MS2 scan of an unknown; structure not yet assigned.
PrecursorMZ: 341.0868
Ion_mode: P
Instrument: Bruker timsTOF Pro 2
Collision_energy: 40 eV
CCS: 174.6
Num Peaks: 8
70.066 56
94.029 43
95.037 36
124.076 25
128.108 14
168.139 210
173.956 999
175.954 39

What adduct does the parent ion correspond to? [M+H]+
What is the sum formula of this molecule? C15H21BrN2O2
Tentative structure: CCC(CC)C(=O)N1CCC(Oc2cncc(Br)c2)C1
